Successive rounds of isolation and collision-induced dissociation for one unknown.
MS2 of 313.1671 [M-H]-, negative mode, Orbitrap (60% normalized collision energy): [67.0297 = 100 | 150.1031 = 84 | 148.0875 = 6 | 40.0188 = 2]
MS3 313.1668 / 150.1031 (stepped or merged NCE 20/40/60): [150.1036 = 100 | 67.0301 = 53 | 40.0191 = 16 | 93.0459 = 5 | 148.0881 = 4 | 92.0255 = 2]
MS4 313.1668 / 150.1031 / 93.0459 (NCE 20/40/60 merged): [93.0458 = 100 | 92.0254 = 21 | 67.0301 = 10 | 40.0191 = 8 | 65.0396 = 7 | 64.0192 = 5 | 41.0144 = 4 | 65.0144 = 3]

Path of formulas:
C17H21N4O2-, minus C9H9NO2 gives C8H12N3-, minus C3H7N gives C5H5N2-
FORMULA: C17H22N4O2
SMILES: COCc1cccc(NC(=O)N2CCCCC2c2ccn[nH]2)c1
